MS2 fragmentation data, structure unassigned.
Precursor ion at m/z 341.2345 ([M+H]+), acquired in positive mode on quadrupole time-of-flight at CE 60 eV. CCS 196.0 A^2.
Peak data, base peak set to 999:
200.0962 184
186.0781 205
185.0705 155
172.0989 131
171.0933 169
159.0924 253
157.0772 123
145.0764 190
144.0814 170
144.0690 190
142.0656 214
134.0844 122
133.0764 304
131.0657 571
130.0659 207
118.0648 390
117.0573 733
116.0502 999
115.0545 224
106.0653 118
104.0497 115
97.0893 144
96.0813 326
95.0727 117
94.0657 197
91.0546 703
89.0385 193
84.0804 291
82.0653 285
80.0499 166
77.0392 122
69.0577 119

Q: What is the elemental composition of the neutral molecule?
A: C20H28N4O
Q: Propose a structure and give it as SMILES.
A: CC1NCCCC1c1nc(-c2cccc(CN3CCCCC3)c2)no1
